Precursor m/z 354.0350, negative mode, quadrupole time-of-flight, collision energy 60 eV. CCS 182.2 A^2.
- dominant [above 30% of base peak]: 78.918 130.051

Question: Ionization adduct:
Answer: [M-H]-
Question: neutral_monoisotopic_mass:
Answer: 355.0419
Question: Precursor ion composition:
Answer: C15H17BrNO4-
Question: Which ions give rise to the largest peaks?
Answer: 130.051 C5H8NO3-; 78.918 Br-
Question: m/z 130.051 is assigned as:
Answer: C5H8NO3-
Question: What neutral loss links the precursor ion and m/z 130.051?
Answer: C10H9BrO
Question: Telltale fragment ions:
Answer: 78.918 = bromide
Question: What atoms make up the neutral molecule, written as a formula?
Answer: C15H18BrNO4
Question: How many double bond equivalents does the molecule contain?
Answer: 7
Question: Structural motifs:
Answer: carboxylic acid; amide; benzene ring; morpholine; aryl bromide
Question: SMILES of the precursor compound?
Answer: C(=O)(O)C1CN(C(=O)CC(C)c2ccccc2Br)CCO1
